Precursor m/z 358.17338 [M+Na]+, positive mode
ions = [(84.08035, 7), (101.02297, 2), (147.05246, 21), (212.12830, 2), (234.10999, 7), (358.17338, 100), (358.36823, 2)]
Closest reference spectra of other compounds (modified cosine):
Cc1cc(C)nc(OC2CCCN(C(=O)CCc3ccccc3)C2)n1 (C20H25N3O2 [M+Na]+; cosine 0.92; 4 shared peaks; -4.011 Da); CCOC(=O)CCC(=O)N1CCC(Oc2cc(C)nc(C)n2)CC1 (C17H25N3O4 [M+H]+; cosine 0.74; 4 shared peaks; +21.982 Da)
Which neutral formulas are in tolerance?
C17H25N3O4 (-1.0 ppm), C12H26ClN7O2 (+1.5 ppm), C11H26N7O3P (+2.0 ppm), C18H26FN3S (+3.0 ppm); 14 CHNOPSFCl formulas within 5 ppm
Formula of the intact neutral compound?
C17H25N3O4
m/z 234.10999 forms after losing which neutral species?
C6H8N2O
What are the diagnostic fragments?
84.08035 = tetrahydropyridinium (piperidine type)
Resolved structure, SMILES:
CCOC(=O)CCC(=O)N1CCCC(Oc2nc(C)cc(C)n2)C1
MS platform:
Orbitrap ID-X
Collision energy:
merged NCE 20/45/60
